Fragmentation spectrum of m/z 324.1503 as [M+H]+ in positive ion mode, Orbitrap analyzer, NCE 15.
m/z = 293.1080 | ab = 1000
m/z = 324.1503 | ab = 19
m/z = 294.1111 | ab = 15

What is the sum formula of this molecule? C19H18FN3O
Composition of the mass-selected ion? C19H19FN3O+
Assigned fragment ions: 293.1080 C18H14FN2O+
What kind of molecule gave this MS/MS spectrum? Organoheterocyclic compounds > Indoles and derivatives > Indoles
2D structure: N(C)Cc1ccc(-c2[nH]c3cc(F)cc4c3c2CCNC4=O)cc1
Can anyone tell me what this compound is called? Rucaparib
